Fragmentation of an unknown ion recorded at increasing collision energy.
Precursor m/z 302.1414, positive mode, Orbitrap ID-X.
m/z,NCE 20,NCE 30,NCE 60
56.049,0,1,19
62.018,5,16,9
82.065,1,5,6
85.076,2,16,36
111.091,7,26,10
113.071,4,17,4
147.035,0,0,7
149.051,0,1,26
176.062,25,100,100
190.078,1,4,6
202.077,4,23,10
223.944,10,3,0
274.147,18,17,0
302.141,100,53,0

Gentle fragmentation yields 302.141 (C15H17FN5O+) as the main ion, while stronger fragmentation makes 176.062 (C9H7FN3+) the main ion.
Question: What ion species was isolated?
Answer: [M+H]+
Question: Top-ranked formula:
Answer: C15H16FN5O
Question: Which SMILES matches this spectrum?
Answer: O=C1CN(C2CN(c3ncnc4ccc(F)cc34)C2)CCN1
